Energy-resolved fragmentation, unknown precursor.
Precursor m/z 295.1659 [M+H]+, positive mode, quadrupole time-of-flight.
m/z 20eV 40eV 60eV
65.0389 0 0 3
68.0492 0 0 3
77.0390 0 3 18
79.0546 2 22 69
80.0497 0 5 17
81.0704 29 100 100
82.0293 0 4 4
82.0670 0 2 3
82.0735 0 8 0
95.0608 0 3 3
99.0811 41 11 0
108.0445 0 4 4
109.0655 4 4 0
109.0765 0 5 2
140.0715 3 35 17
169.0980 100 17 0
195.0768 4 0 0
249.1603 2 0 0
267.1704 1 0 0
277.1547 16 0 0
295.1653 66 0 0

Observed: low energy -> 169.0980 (C8H13N2O2+) base peak; high energy -> 81.0704 (C6H9+) base peak.
Q: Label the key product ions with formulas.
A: 277.1547 C15H21N2O3+, 169.0980 C8H13N2O2+, 140.0715 C7H10NO2+, 99.0811 C6H11O+, 81.0704 C6H9+, 80.0497 C5H6N+, 79.0546 C6H7+, 77.0390 C6H5+
Q: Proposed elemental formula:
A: C15H22N2O4
Q: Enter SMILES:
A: C1CC(C(=O)N2CC(c3cc(COC)on3)C2)OC1(C)C
